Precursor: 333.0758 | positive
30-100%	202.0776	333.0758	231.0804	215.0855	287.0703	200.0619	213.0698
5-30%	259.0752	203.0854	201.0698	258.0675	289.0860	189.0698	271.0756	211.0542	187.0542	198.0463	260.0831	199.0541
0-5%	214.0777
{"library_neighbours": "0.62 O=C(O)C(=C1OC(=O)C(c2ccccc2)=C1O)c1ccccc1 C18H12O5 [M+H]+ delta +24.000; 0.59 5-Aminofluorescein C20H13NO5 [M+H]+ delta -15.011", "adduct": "[M+H]+", "formula": "C20H12O5", "fragments": "289.0860 C19H13O3+, 287.0703 C19H11O3+, 271.0756 C19H11O2+, 259.0752 C18H11O2+, 258.0675 C18H10O2+", "neutral_losses": "CO2 (carbon dioxide) to 289.0860; CH2O2 (formic acid (or H2O + CO)) to 287.0703", "class": "Benzopyrans / 1-benzopyrans", "groups": "lactone, phenol, benzene ring", "name": "fluorescein", "smiles": "c1cc2c(cc1O)Oc1cc(O)ccc1C21OC(=O)c2ccccc21", "instrument": "Orbitrap ID-X, MSn scans merged into one pseudo-MS2", "collision_energy": "NCE 20/40/60/75 merged"}
